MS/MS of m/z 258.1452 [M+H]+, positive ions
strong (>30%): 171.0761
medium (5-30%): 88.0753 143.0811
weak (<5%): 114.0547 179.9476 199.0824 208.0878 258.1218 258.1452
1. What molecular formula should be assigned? C11H19N3O4
2. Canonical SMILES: O=C(CNC(=O)N1CCOCC1)N1CCOCC1
3. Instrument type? Orbitrap ID-X
4. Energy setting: NCE 15
